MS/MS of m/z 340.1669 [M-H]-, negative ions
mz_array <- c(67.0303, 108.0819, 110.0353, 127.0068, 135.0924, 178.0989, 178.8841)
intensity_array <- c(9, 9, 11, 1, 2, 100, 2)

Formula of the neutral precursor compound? C19H23N3O3
Assigned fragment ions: 178.0989 C9H12N3O-, 110.0353 C4H4N3O-, 67.0303 C3H3N2-
Hydrogen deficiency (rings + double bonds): 10
Please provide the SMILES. CC(CNC(=O)c1ccnn1C1CCCC1)(C(=O)O)c1ccccc1
Instrument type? Bruker timsTOF Pro 2
CE: 40 eV
CCS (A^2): 183.1
